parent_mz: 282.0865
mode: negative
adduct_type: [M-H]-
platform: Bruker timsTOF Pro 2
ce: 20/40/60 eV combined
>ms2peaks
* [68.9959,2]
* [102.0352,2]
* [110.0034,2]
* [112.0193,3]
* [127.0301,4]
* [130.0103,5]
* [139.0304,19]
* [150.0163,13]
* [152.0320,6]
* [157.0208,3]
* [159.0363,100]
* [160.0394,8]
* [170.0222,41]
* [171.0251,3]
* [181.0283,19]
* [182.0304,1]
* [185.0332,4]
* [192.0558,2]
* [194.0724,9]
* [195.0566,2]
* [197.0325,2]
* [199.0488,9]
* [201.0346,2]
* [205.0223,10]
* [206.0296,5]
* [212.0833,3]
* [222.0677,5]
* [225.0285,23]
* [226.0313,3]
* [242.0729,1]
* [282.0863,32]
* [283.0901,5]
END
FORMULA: C13H12F3N3O
FRAGMENTS: 225.0285 C10H4F3N2O-; 170.0222 C8H3F3N-; 159.0363 C9H4FN2-
SMILES: C=CCNC(=O)CNc1ccc(C(F)(F)F)c(C#N)c1
